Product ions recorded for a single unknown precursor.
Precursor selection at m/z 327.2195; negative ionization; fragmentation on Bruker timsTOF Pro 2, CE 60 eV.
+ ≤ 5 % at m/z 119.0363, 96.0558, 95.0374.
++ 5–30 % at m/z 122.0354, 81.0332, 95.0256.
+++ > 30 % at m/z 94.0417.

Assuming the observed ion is [M-H]-, M is 327.2195 + 1.0073 = 328.2268 Da.
Formula: C19H28N4O, +1.4 ppm, RDBE 8 (one of 14 candidates at 10 ppm).
Breaking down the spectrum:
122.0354 C5H4N3O-, loss of C14H23N
94.0417 C4H4N3-, loss of C15H23NO
81.0332 C5H5O-, loss of C14H22N4
Observed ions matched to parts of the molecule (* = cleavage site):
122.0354 *C(=O)CCc1nnc[nH]1
94.0417 *CCc1nnc[nH]1
The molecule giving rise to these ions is CC(C)(C)c1ccc(C(C)(C)CNC(=O)CCc2nnc[nH]2)cc1 (C19H28N4O).
